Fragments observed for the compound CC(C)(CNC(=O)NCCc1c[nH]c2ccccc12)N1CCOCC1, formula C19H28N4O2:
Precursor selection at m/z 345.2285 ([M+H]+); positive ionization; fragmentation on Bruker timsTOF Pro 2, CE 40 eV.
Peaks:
low: m/z 132.081 [C9H10N+],185.129 [C9H17N2O2+],187.087 [C11H11N2O+]
mid: m/z 72.081 [C4H10N+],88.076 [C4H10NO+],115.087 [C5H11N2O+]
high: m/z 144.081 [C10H10N+]
